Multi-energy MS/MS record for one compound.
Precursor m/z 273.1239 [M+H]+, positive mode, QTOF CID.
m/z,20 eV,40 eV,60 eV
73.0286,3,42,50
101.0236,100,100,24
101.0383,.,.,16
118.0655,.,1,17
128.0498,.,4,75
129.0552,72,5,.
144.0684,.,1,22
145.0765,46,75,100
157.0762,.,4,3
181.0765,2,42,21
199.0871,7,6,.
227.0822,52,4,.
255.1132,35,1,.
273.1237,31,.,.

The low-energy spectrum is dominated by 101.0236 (C4H5O3+), the high-energy spectrum by 145.0765 (C9H9N2+).
Question: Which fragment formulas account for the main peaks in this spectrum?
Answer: 255.1132 C15H15N2O2+; 227.0822 C13H11N2O2+; 181.0765 C12H9N2+; 145.0765 C9H9N2+; 144.0684 C9H8N2+; 129.0552 C6H9O3+; 128.0498 C9H6N+; 101.0236 C4H5O3+
Question: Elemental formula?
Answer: C15H16N2O3
Question: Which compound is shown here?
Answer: ethyl 3-[(quinolin-8-yl)carbamoyl]propanoate
Question: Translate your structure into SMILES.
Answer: CCOC(=O)CCC(=O)Nc1cccc2cccnc12
